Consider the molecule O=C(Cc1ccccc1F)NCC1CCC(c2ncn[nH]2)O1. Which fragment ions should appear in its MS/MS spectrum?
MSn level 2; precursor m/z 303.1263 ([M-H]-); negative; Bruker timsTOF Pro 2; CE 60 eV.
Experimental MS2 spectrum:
ProductMz | int
:--- | :---
66.036 | 3
81.033 | 6
81.048 | 2
108.056 | 100
109.045 | 2
116.052 | 4
131.037 | 5
167.094 | 16
CCS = 175.5
